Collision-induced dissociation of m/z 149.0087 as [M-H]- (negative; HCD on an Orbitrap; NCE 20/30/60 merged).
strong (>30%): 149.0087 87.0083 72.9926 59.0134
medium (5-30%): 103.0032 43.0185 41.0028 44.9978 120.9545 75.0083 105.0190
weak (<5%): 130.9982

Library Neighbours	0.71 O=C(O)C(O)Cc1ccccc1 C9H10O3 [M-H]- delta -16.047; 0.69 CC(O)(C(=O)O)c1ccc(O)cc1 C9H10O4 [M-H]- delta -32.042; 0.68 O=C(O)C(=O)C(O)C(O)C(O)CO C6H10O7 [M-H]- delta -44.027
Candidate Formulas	C4H6O6 (-3.1 ppm)
Formula	C4H6O6
Precursor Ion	C4H5O6-
Fragments	103.0032 C3H3O4-; 87.0083 C3H3O3-; 72.9926 C2HO3-; 59.0134 C2H3O2-; 43.0185 C2H3O-
Np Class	Fatty acids / Fatty Acids and Conjugates
Name	Tartaric acid
Smiles	O=C(O)C(O)C(O)C(=O)O
Reported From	Punica granatum, Vitis vinifera, Tamarindus indica and 3 more
